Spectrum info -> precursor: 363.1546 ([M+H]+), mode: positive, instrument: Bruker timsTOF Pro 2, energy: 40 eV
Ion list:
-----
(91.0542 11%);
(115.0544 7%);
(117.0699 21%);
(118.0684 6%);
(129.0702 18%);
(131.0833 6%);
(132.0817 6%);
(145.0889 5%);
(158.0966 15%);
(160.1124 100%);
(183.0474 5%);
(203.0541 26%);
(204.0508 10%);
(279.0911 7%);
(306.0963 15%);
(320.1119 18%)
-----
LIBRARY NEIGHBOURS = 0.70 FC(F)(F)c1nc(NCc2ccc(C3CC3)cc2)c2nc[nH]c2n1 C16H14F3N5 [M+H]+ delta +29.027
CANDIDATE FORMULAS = C17H17F3N6 (+1.8 ppm), C9H21F3N8O2S (+3.6 ppm), C11H27N2O9P (+5.3 ppm); 93 CHNOPSFCl formulas within 10 ppm
FORMULA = C17H17F3N6
FRAGMENTS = 320.1119 C15H13F3N5+, 306.0963 C14H11F3N5+, 204.0508 C6H5F3N5+, 160.1124 C11H14N+, 158.0966 C11H12N+, 129.0702 C10H9+, 117.0699 C9H9+, 91.0542 C7H7+
SMILES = CN1CCC(Nc2cc(C(F)(F)F)nc3ncnn23)C1c1ccccc1
NAME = 1-methyl-2-phenyl-N-[5-(trifluoromethyl)-[1,2,4]triazolo[1,5-a]pyrimidin-7-yl]pyrrolidin-3-amine
